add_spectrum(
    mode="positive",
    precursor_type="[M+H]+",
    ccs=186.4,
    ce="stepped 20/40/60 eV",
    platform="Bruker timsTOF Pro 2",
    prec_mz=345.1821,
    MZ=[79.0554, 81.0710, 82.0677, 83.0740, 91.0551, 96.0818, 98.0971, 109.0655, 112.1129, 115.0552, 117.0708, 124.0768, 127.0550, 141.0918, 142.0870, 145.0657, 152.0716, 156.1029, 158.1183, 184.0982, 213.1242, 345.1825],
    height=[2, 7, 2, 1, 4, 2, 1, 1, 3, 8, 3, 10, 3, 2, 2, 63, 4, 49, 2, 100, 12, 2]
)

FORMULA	C19H24N2O4
SMILES	COC(=O)C1CCN(C(=O)NCc2oc3ccccc3c2C)CC1C
